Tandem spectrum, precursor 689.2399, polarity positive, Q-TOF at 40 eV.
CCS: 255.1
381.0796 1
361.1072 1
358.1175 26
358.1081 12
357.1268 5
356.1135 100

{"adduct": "[2M+Na]+", "formula": "C17H20ClN3O2", "fragments": "356.1135 C17H20ClN3NaO2+"}
